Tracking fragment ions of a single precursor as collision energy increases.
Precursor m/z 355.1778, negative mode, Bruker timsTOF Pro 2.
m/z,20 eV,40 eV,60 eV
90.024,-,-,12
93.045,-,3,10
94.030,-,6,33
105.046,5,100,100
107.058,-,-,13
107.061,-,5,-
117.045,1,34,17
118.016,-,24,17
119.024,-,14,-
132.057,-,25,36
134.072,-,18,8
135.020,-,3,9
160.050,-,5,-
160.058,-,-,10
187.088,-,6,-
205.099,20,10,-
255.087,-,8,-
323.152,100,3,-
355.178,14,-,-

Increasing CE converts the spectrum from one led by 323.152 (C18H19N4O2-) to one led by 105.046 (C6H5N2-).
ADDUCT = [M-H]-
FRAGMENTS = 323.152 C18H19N4O2-, 205.099 C11H13N2O2-, 134.072 C7H8N3-, 132.057 C7H6N3-, 119.024 C6H3N2O-, 118.016 C6H2N2O-, 117.045 C7H5N2-, 105.046 C6H5N2-
FORMULA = C19H24N4O3
SMILES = COC1CC(c2ncc[nH]2)N(C(=O)c2ccc(OC3CCCC3)nc2)C1
